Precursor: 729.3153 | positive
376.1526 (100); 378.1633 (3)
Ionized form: [2M+Na]+
Anyone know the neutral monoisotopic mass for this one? 353.1627
Neutral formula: C21H23NO4
Assigned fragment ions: 376.1526 C21H23NNaO4+
Instrument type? Bruker timsTOF Pro 2
Collision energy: 60 eV
CCS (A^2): 271.7
